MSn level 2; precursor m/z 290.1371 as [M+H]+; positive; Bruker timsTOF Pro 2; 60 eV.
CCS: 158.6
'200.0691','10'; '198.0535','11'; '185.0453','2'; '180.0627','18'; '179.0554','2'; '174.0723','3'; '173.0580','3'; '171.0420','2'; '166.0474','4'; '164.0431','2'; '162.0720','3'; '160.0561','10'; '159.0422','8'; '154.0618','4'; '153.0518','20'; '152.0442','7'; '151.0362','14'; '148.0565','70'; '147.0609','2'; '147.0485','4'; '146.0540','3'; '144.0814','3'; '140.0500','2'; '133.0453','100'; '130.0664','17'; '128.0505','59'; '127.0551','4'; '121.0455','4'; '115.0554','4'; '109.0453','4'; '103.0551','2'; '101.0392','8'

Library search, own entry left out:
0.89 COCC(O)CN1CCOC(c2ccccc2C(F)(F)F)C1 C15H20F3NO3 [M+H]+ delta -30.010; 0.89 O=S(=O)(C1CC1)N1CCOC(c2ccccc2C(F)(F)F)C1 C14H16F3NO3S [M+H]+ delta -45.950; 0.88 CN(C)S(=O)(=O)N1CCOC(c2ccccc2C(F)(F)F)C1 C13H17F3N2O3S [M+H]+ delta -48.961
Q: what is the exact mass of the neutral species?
289.1290
Possible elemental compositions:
C14H18F3NO2 (+3.0 ppm), C12H23N3OS2 (+5.4 ppm), C11H22F3NO2S (-8.7 ppm); 24 CHNOPSFCl formulas within 10 ppm
So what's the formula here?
C14H18F3NO2
PRECURSOR_FORMULA:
C14H19F3NO2+
Write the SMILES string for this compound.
OCCCN1CCOC(c2ccccc2C(F)(F)F)C1
